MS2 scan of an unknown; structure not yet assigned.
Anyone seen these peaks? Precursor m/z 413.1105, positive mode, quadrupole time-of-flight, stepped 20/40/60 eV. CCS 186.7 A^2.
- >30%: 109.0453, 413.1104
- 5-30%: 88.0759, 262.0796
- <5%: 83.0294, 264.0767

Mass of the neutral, [M+H]+ basis: 413.1105 - 1.0073 = 412.1032 Da
There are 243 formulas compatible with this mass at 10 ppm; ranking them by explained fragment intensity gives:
C12H13F5N8O3 +0.4 ppm, 100%
C18H14F2N8S +0.5 ppm, 100%
C22H15F3N2O3 -0.6 ppm, 100%
C13H17F4N6O3P -0.9 ppm, 100%
C19H22ClFN2O3S +2.1 ppm, 100%
Fragment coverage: C19H22ClFN2O3S equals C12H13F5N8O3. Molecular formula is C19H22ClFN2O3S (+2.1 ppm, RDBE 9).
Fragment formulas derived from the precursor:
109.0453 C7H6F+, loss of C12H17ClN2O3S; fluorobenzyl
88.0759 C4H10NO+, loss of C15H13ClFNO2S
Fragment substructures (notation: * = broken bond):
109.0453 *Cc1ccc(F)cc1
88.0759 *N1CCOCC1
Identified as O=S(=O)(Cc1ccc(F)cc1)NCC(c1ccccc1Cl)N1CCOCC1 (molecular formula C19H22ClFN2O3S).
